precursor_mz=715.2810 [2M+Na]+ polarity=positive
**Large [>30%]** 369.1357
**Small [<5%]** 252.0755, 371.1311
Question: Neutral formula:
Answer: C17H22N4O2S
Question: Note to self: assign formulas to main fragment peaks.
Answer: 369.1357 C17H22N4NaO2S+
Question: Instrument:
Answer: Bruker timsTOF Pro 2
Question: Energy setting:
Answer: 20/40 eV combined
Question: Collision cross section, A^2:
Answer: 253.8
